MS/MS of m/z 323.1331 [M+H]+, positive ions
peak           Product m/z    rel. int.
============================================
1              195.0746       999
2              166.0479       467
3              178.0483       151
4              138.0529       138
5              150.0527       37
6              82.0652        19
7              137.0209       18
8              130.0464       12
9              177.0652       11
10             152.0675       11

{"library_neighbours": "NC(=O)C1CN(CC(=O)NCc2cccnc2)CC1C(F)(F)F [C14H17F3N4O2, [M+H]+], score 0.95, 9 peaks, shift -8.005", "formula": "C12H17F3N4O3", "precursor_ion": "C12H18F3N4O3+", "fragments": "195.0746 C7H10F3N2O+; 178.0483 C7H7F3NO+; 166.0479 C6H7F3NO+; 150.0527 C6H7F3N+; 138.0529 C5H7F3N+", "smiles": "NC(=O)C1CN(CC(=O)N2CCNC(=O)C2)CC1C(F)(F)F", "instrument": "Bruker timsTOF Pro 2", "collision_energy": "40 eV", "ccs": "171.5"}
